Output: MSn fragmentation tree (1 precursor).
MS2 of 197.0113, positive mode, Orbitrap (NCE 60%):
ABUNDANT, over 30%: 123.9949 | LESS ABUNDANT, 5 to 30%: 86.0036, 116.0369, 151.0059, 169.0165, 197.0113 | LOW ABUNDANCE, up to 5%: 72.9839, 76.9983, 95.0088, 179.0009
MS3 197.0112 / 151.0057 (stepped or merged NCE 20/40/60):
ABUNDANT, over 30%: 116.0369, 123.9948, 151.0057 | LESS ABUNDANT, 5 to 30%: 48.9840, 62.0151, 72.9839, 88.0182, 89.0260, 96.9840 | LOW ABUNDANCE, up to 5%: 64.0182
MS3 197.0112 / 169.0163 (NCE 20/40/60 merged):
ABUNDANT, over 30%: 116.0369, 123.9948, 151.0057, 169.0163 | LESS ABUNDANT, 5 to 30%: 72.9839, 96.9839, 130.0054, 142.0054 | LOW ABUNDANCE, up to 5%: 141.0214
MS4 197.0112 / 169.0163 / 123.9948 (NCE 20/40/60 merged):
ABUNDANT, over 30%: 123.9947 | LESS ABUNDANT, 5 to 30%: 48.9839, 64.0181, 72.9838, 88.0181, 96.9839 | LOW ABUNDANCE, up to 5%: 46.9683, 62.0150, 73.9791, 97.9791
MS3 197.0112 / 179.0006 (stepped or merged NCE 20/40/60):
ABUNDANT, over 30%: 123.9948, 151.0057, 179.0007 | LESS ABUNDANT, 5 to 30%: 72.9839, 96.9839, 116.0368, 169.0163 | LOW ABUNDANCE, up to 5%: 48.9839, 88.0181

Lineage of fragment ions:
C8H6ClN2O2+, minus CH2O2 gives C7H4ClN2+
C8H6ClN2O2+, minus CO gives C7H6ClN2O+, minus CH3NO gives C6H3ClN+
C8H6ClN2O2+, minus H2O gives C8H4ClN2O+
{"adduct": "[M+H]+", "formula": "C8H5ClN2O2", "smiles": "O=C(O)c1ncn2cc(Cl)ccc12", "name": "6-Chloroimidazo[1,5-a]pyridine-1-carboxylic acid"}
